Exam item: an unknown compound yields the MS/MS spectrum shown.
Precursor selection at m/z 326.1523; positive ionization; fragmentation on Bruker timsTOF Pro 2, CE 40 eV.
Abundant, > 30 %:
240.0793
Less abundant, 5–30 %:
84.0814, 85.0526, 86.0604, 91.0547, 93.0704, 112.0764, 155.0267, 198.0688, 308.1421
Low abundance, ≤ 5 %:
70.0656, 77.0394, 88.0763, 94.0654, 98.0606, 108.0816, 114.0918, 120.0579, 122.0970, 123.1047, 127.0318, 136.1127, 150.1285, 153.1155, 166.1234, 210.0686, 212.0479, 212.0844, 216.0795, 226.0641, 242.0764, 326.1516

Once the [M+H]+ adduct is accounted for, M = 326.1523 - 1.0073 = 325.1450 Da.
Mass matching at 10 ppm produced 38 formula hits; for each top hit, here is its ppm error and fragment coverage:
C9H24N7O2PS +0.1 ppm, 100%
C17H24ClNO3 +1.7 ppm, 99%
C16H24NO4P +2.2 ppm, 99%
C11H19N9OS +5.2 ppm, 98%
Fragment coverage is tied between C17H24ClNO3 and C9H24N7O2PS; the assignment is C17H24ClNO3 (+1.7 ppm, RDBE 6).
Fragments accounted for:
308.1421 C17H23ClNO2+, loss of water (H2O)
240.0793 C12H15ClNO2+, loss of C5H10O
198.0688 C10H13ClNO+, loss of C7H12O2
155.0267 C8H8ClO+, loss of C9H17NO2
112.0764 C6H10NO+, loss of C11H15ClO2
93.0704 C7H9+, loss of C10H16ClNO3
91.0547 C7H7+, loss of C10H18ClNO3
85.0526 C4H7NO+, loss of C13H18ClO2
84.0814 C5H10N+, loss of C12H15ClO3
Assign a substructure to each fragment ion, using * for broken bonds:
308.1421 *C1CCCC1C1COCCN1CCOc1ccccc1Cl
240.0793 *C1COCCN1CCOc1ccccc1Cl
198.0688 *CCN(*)CCOc1ccccc1Cl
155.0267 *CCOc1ccccc1Cl
Hence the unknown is C1COCC(C2CCCC2O)N1CCOc1ccccc1Cl, corresponding to C17H24ClNO3.
